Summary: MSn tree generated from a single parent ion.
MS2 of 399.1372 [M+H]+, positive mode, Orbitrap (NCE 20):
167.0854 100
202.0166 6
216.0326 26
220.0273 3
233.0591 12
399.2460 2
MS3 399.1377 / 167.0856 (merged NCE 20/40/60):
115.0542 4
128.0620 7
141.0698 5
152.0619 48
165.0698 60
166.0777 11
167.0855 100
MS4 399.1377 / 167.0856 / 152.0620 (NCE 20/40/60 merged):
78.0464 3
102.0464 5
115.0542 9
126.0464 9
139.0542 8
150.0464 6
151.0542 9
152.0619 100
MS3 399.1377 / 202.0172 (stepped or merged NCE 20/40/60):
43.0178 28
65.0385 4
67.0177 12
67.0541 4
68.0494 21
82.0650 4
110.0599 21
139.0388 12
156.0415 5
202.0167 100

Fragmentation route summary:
C21H23N2O4S+, minus C8H12N2O4S gives C13H11+, minus CH3 gives C12H8+
C21H23N2O4S+, minus C14H15N gives C7H8NO4S+
Question: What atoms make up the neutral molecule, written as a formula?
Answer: C21H22N2O4S
Question: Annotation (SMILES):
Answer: Cc1oc(C)c(S(N)(=O)=O)c1C(=O)N(C)Cc1ccccc1-c1ccccc1
